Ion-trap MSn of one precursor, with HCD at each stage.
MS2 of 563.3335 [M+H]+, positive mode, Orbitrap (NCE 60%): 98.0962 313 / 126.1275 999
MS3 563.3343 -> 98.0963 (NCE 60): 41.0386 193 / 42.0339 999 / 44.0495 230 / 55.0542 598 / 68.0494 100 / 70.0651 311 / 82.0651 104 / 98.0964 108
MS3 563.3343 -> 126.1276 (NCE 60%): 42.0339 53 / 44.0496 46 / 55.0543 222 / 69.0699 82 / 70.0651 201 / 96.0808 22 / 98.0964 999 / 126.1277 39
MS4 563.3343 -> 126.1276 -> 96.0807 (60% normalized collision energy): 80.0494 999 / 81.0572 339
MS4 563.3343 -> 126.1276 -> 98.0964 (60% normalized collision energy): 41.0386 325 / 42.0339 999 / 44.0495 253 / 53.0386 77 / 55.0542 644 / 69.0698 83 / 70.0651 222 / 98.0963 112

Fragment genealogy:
C31H43N6O4+ -(C25H31N5O4)-> C6H12N+
C31H43N6O4+ -(C23H27N5O4)-> C8H16N+ -(C2H6)-> C6H10N+
C31H43N6O4+ -(C23H27N5O4)-> C8H16N+ -(C2H4)-> C6H12N+
Provide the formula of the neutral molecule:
C31H42N6O4
What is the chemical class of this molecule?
Diazinanes / Piperazines
Structural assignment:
COc1cc2c(N3CCN(C(=O)Nc4ccc(OC(C)C)cc4)CC3)ncnc2cc1OCCCN1CCCCC1
Identity:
Tandutinib
